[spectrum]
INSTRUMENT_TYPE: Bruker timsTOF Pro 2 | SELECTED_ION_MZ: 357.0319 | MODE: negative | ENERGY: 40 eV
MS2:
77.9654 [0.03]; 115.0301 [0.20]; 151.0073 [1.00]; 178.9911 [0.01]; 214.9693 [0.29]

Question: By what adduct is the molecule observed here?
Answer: [M-H]-
Question: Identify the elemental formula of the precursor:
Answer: C14H14ClN2O5S-
Question: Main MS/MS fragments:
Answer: 214.9693 C7H4ClN2O2S-, 77.9654 NO2S-
Question: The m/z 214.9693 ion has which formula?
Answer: C7H4ClN2O2S-
Question: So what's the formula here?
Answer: C14H15ClN2O5S
Question: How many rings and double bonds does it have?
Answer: 8
Question: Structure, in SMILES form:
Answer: N#Cc1ccc(S(=O)(=O)NCC2(C(=O)O)CCOCC2)c(Cl)c1
